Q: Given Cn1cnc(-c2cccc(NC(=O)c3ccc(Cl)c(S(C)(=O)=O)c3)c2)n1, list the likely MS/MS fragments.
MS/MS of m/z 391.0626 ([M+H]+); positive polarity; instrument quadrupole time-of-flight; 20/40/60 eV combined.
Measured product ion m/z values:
391.063 999 C17H16ClN4O3S+
138.995 464 C7H4ClO+
216.973 379 C8H6ClO3S+
111.000 99 C6H4Cl+
137.987 59
109.992 32
171.975 24
373.053 23 C17H14ClN4O2S+
158.072 21 C9H8N3+
141.011 21 C7H6ClO+
CCS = 182.8
